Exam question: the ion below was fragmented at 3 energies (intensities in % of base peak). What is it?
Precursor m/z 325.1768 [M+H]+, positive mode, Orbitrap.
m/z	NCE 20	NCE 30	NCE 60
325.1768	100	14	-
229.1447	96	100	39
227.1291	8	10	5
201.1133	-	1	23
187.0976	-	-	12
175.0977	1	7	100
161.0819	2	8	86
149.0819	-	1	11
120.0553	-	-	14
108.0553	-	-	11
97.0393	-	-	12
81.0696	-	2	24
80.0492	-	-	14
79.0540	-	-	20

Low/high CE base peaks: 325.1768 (C17H21N6O+) / 175.0977 (C9H11N4+).
formula	C17H20N6O
smiles	Cc1cc(N2CCCC(COc3ncccn3)C2)n2nccc2n1
